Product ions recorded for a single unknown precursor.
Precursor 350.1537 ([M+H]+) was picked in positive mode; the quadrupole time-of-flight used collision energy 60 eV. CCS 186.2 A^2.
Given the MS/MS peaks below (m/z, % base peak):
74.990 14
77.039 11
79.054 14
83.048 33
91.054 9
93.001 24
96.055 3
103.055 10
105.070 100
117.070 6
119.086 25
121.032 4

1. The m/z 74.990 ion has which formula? C2H3OS+
2. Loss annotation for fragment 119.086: C8H13N3O3S
3. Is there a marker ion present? 91.054 = benzyl/tropylium, 77.039 = phenyl
4. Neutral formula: C17H23N3O3S
5. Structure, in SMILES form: CCS(=O)(=O)CCn1cc(NC(=O)CCc2ccc(C)cc2)cn1
